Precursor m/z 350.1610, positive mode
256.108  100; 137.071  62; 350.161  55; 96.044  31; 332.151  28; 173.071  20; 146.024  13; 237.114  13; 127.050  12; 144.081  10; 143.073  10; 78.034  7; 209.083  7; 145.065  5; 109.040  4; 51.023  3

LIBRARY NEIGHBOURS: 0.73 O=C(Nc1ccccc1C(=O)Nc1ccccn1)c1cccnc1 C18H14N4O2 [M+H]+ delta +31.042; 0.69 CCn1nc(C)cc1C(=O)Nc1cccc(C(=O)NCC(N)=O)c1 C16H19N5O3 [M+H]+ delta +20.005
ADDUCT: [M+H]+
NEUTRAL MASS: 349.1539
FORMULA: C19H19N5O2
NEUTRAL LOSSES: H2O (water) to 332.151
SMILES: N(C(=O)c1cc(C)nn1CC)c1cccc(C(=O)Nc2ccccn2)c1
INSTRUMENT: Orbitrap ID-X
COLLISION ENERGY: NCE 20/30/60 merged
